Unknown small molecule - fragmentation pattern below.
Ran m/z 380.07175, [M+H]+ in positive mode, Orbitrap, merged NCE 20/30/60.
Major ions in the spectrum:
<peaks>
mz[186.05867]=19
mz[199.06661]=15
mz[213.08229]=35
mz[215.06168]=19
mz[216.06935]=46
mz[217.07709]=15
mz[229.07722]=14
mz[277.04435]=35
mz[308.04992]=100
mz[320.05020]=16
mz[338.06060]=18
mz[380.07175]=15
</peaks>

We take [M+H]+, so the intact neutral weighs 380.07175 - 1.0073 = 379.0645 Da.
Accurate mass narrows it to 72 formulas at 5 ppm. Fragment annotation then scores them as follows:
C18H18ClNO4S -0.1 ppm, 100%
C17H18NO5PS +0.4 ppm, 100%
C10H14ClN7O7 +0.4 ppm, 100%
C14H8F3N7O3 +1.1 ppm, 100%
C16H14FN3O5S +1.7 ppm, 100%
Peak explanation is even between C16H14FN3O5S and C10H14ClN7O7. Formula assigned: C16H14FN3O5S (+1.7 ppm, RDBE 11).
Peak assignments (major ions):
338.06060 C14H13FN3O4S+, loss of C2H2O
320.05020 C14H11FN3O3S+, loss of C2H4O2
308.04992 C13H11FN3O3S+, loss of C3H4O2
277.04435 C13H10FN2O2S+, loss of C3H5NO3
229.07722 C13H10FN2O+, loss of C3H5NO4S
215.06168 C12H8FN2O+, loss of C4H7NO4S
213.08229 C13H10FN2+, loss of C3H5NO5S
199.06661 C12H8FN2+, loss of C4H7NO5S
Formula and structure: C16H14FN3O5S; COC(=O)CN1C(=O)N(c2ccc(C)c(F)c2)c2ncccc2S1(=O)=O
